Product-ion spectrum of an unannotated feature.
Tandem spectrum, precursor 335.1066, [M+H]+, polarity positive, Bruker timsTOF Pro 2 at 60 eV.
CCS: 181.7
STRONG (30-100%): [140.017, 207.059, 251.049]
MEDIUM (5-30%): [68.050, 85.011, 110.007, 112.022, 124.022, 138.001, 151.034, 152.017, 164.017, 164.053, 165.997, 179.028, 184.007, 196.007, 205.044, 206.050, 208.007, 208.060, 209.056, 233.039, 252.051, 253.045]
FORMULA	C16H18N2O4S
SMILES	Cc1c(C(=O)OCC2(C)COC2)sc2nc3n(c(=O)c12)CCC3
